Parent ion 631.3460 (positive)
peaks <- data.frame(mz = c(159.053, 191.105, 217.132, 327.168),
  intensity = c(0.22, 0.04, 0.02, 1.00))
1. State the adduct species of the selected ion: [2M+Na]+
2. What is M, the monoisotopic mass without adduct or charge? 304.1787
3. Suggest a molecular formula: C17H24N2O3
4. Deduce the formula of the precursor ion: C34H48N4NaO6+
5. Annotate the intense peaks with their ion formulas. 327.168 C17H24N2NaO3+, 191.105 C10H16NaO2+, 159.053 C7H8N2NaO+
6. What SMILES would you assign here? CCOC(=O)CC1(N(C)C(=O)c2ccccn2)CCCCC1
7. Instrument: Bruker timsTOF Pro 2
8. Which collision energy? 60 eV
9. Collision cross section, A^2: 247.1
